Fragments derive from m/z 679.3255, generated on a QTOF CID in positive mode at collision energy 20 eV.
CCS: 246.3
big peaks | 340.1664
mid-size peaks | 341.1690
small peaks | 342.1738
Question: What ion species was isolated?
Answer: [2M+H]+
Question: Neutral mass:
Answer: 339.1583
Question: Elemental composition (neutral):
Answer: C19H21N3O3
Question: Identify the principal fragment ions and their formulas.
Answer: 340.1664 C19H22N3O3+
